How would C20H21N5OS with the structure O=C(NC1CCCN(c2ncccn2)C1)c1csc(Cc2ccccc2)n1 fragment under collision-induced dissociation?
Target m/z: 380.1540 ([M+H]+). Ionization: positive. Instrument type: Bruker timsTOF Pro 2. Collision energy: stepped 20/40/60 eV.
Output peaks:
strong (>30%): 380.1548 [C20H22N5OS+] 162.1035 [C9H12N3+] 134.0720 [C7H8N3+]
medium (5-30%): 108.0563 [C5H6N3+] 202.0326 [C11H8NOS+]
weak (<5%): 79.0297 [C4H3N2+] 134.0194 96.0563 [C4H6N3+]
Ion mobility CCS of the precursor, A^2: 192.0
